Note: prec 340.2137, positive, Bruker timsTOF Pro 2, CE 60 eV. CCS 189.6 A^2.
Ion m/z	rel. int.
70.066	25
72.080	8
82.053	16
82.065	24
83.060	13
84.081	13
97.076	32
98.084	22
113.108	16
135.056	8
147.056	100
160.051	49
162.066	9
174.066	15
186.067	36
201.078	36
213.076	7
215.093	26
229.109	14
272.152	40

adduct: [M+H-H2O]+
formula: C19H27N5O2
smiles: CN1CCN(C(=O)c2ccc3c(c2)[nH]c(=O)n3C2CCCC2)C(CN)C1
